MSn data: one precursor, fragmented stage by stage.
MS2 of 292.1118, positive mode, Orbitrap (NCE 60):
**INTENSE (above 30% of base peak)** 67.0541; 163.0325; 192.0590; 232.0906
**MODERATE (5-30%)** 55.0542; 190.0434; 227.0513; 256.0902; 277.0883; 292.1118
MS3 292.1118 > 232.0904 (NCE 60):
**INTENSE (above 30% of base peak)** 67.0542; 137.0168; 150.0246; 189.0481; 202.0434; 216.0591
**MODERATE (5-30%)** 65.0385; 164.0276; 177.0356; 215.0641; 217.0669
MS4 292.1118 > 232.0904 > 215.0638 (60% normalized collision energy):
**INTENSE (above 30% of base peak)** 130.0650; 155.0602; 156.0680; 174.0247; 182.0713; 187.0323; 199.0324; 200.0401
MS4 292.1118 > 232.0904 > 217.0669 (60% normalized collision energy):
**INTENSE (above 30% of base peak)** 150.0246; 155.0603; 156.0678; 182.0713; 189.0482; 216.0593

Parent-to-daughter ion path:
C14H18N3O2S+ -(C2H4O2)-> C12H14N3S+ -(H3N)-> C12H11N2S+
C14H18N3O2S+ -(C2H4O2)-> C12H14N3S+ -(CH3)-> C11H11N3S+
Adduct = [M+H]+
Formula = C14H17N3O2S
Smiles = CCc1cc2c(N3CC(C)C(C(=O)O)C3)ncnc2s1
